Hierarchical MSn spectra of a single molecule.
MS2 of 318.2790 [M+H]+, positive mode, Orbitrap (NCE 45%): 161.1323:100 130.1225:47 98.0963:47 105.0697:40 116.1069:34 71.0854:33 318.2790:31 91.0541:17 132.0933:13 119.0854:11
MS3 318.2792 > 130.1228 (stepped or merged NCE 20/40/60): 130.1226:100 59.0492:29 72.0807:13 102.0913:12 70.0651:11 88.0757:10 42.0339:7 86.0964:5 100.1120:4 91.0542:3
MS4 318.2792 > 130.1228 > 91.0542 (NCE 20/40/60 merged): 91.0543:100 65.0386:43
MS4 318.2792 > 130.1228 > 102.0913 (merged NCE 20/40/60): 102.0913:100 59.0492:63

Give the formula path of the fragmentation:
C21H36NO+ -(C14H20)-> C7H16NO+ -(H9NO)-> C7H7+
C21H36NO+ -(C14H20)-> C7H16NO+ -(C2H4)-> C5H12NO+
What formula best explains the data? C21H35NO. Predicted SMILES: CCC(C)(C)c1ccc(CC(C)CN2CC(C)OC(C)C2)cc1. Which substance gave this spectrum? Amorolfine.
